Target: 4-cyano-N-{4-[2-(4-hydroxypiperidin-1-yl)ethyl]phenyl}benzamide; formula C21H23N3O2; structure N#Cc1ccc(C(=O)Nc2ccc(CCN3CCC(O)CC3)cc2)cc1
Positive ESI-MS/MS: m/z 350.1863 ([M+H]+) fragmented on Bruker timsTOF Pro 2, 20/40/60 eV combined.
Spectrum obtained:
77.039:3.3 "C6H5+" / 91.054:2.9 "C7H7+" / 93.070:3.3 "C7H9+" / 102.034:42.2 "C7H4N+" / 103.054:3.8 "C8H7+" / 121.065:34.1 / 129.046:2.0 "C8H5N2+" / 130.029:100.0 "C8H4NO+" / 231.092:3.0 "C16H11N2+" / 249.103:29.5 "C16H13N2O+" / 332.176:11.3 "C21H22N3O+" / 350.187:97.0 "C21H24N3O2+"
CCS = 196.8
